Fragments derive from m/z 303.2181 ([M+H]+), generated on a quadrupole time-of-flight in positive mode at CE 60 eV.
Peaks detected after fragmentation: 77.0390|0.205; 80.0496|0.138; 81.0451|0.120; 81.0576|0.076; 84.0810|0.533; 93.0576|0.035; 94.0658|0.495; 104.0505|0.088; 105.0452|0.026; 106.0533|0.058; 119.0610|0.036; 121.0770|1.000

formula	C17H26N4O
smiles	O=C(C1CCc2cn[nH]c2C1)N1CCC(CN2CCCC2)C1
